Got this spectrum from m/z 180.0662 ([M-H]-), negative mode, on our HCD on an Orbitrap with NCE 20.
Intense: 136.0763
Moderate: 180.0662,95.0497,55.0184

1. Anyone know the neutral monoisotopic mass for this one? 181.0739
2. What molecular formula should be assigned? C9H11NO3
3. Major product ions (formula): 136.0763 C8H10NO-
4. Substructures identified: carboxylic acid
5. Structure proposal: Cc1nc(CC2CC2)oc1C(=O)O
6. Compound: 2-(cyclopropylmethyl)-4-methyl-1,3-oxazole-5-carboxylic acid
